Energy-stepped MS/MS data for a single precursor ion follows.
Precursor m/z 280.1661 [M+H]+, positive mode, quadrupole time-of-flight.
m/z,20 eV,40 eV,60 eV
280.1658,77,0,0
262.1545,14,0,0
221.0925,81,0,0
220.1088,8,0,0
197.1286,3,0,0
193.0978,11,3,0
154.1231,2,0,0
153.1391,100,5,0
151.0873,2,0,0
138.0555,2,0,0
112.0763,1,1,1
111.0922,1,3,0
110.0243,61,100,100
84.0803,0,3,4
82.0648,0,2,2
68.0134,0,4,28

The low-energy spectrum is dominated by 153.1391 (C9H17N2+), the high-energy spectrum by 110.0243 (C5H4NO2+).
Determine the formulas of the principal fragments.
262.1545 C14H20N3O2+, 221.0925 C11H13N2O3+, 193.0978 C10H13N2O2+, 153.1391 C9H17N2+, 110.0243 C5H4NO2+, 68.0134 C3H2NO+
Suggest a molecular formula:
C14H21N3O3
Any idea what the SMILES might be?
CCCNC(=O)C1CCCN(C(=O)c2ncoc2C)C1
